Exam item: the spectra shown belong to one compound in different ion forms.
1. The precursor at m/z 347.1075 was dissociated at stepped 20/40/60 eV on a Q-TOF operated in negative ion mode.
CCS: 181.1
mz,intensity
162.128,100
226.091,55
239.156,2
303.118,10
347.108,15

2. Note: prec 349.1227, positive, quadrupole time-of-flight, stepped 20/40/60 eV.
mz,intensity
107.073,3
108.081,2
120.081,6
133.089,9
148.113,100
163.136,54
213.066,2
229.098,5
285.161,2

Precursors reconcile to 348.1148 from 347.1075 as [M-H]-; 348.1154 from 349.1227 as [M+H]+.
{"formula": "C17H20N2O4S", "fragments": "from the [M+H]+ precursor, 163.136 C11H17N+; 148.113 C10H14N+; 107.073 C7H9N+", "smiles": "CN(c1ccc(C(C)(C)C)cc1)S(=O)(=O)c1cc(C(=O)O)ccn1"}
